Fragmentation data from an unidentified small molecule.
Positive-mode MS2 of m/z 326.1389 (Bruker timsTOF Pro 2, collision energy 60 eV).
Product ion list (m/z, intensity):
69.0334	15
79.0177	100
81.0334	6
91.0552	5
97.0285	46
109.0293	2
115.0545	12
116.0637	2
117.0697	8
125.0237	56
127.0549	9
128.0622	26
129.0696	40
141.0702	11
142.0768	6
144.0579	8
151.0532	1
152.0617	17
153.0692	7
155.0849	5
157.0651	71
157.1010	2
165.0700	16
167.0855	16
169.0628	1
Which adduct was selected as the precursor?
[M+H]+
Molecular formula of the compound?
C19H19NO4
SMILES:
O=C(O)c1ccc(CNC(=O)C2CC23CCCc2ccccc23)o1
